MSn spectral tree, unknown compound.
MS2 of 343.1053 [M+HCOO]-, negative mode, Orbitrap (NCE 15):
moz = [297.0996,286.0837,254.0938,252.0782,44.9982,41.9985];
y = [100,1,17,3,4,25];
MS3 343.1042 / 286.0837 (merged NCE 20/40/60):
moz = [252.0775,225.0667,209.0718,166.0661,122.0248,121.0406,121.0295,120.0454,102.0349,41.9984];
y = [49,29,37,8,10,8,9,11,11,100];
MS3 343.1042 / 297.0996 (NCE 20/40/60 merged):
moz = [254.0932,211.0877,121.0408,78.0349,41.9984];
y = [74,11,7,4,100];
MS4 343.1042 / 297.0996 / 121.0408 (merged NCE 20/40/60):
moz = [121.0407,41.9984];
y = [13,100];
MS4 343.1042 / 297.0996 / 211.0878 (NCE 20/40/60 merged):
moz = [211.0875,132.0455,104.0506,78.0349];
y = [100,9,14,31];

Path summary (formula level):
C16H15N4O5-, minus CH2O2 gives C15H13N4O3-, minus C9H8N2O2 gives C6H5N2O-
C16H15N4O5-, minus CH2O2 gives C15H13N4O3-, minus C2H2N2O2 gives C13H11N2O-
formula	C15H14N4O3
smiles	NC(=O)c1cccc(C(=O)NC(C(N)=O)c2ccccc2)n1
